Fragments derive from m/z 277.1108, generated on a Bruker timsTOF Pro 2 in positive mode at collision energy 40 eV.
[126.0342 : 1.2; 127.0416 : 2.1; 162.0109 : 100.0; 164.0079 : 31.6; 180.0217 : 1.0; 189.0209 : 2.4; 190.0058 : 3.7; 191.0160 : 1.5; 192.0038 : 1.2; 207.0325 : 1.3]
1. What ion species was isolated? [M+H]+
2. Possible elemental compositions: C8H16F4N4S (+1.2 ppm), C15H17ClN2O (+2.1 ppm), C9H19ClF2N2O3 (-6.2 ppm), C18H13FN2 (-10.0 ppm); 27 CHNOPSFCl formulas within 10 ppm
3. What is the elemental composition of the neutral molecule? C15H17ClN2O
4. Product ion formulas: 190.0058 C10H5ClNO+; 162.0109 C9H5ClN+
5. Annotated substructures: amide; benzene ring; pyridine; aryl chloride
6. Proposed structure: N(C(=O)c1cc(Cl)c2ccccc2n1)C(C)C(C)C
7. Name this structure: 4-chloro-N-(3-methylbutan-2-yl)quinoline-2-carboxamide
